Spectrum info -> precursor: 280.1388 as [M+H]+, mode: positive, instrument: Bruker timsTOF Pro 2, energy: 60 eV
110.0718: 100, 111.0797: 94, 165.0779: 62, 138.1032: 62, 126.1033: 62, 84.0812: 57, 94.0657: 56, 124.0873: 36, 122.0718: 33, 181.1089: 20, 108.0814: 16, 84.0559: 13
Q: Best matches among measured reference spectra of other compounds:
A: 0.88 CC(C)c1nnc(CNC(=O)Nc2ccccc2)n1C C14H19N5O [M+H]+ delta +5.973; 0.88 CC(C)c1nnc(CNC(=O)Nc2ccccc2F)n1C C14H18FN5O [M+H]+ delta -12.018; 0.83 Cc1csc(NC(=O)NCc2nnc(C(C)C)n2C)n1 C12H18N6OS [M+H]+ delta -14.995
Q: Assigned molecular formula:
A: C10H16F3N5O
Q: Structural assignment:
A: CC(C)c1nnc(CNC(=O)NCC(F)(F)F)n1C
Q: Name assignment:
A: 1-{[4-methyl-5-(propan-2-yl)-4H-1,2,4-triazol-3-yl]methyl}-3-(2,2,2-trifluoroethyl)urea
